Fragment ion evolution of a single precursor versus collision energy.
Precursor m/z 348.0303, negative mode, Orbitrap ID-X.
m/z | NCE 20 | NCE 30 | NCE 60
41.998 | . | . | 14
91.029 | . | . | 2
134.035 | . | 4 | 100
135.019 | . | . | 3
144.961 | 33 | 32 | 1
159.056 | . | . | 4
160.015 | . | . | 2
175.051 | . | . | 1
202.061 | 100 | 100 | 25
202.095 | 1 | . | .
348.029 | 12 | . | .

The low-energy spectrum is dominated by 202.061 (C10H8N3O2-), the high-energy spectrum by 134.035 (C6H4N3O-).
Name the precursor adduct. [M-H]-. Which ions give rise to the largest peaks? 202.061 C10H8N3O2-, 144.961 C6H3Cl2-, 134.035 C6H4N3O-, 41.998 CNO-. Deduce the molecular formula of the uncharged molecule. C16H13Cl2N3O2. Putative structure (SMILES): c1(Cl)cccc(Cl)c1C(=O)Nc1ccnc(NC(=O)C2CC2)c1.
